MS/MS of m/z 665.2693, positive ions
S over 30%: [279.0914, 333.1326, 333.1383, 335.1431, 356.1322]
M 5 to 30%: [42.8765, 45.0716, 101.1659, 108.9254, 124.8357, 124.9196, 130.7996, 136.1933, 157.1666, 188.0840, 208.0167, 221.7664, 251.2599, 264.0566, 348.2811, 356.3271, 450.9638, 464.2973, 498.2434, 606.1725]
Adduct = [2M+H]+
Formula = C16H20N4O2S
Smiles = CC(NC(=O)NCc1ccc(OCC2CC2)nc1)c1cscn1
Instrument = Bruker timsTOF Pro 2
Collision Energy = stepped 20/40/60 eV
Ccs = 241.3
